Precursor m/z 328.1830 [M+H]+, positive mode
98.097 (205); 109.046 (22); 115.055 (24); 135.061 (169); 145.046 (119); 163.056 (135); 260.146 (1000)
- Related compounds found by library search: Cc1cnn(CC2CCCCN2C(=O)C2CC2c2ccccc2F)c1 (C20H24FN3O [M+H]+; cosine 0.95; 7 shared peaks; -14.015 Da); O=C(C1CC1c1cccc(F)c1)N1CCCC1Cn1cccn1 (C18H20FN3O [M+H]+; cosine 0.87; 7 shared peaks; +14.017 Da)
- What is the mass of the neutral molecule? 327.1747
- MolecularFormula: C19H22FN3O
- Precursor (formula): C19H23FN3O+
- Top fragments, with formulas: 260.146 C16H19FNO+; 135.061 C9H8F+; 98.097 C6H12N+
- In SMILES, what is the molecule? O=C(C1CC1c1ccc(F)cc1)N1CCCCC1Cn1cccn1
- Which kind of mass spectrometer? Bruker timsTOF Pro 2
- Energy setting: 40 eV
- Collision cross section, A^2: 182.3
